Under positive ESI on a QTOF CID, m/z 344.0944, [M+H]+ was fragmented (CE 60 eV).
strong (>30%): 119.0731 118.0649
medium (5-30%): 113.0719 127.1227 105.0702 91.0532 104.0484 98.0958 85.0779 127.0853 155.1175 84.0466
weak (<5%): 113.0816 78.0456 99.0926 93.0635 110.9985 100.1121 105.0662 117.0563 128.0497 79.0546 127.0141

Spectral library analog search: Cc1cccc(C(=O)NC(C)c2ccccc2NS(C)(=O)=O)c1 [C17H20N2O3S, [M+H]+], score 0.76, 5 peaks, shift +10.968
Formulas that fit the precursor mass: C9H16F6N3O2P (-3.8 ppm), C15H19Cl2N3O2 (+4.9 ppm), C11H14F5N5S (-5.5 ppm); 84 CHNOPSFCl formulas within 10 ppm
Assigned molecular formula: C15H19Cl2N3O2
Precursor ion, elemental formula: C15H20Cl2N3O2+
What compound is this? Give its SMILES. CCCN(CC(=O)Nc1cc(Cl)ccc1Cl)C1CCNC1=O
